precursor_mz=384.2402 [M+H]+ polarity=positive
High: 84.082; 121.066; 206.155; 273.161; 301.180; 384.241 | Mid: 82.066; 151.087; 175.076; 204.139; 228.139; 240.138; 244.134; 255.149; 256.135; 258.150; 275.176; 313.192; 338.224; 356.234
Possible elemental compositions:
C18H30FN5O3 (-0.9 ppm), C21H29N5O2 (+2.1 ppm), C13H33N7O4S (+3.8 ppm), C17H35ClFN3O3 (-5.7 ppm); 35 CHNOPSFCl formulas within 10 ppm
Molecular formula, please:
C21H29N5O2
Calculated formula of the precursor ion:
C21H30N5O2+
Can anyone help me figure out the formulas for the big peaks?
206.155 C13H20NO+, 204.139 C13H18NO+, 175.076 C11H11O2+, 121.066 C8H9O+, 84.082 C5H10N+, 82.066 C5H8N+
Key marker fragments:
121.066 = methoxybenzyl, 84.082 = tetrahydropyridinium (piperidine type)
Give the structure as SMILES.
COc1ccc(CC2CCCCN2C(=O)c2cn(C3CCNCC3)nn2)cc1
Which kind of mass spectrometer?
Bruker timsTOF Pro 2
Collision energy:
stepped 20/40/60 eV
CCS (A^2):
191.1
